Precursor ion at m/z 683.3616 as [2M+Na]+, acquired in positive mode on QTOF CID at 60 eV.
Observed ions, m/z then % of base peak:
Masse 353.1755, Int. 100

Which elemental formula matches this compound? C18H23FN4O.
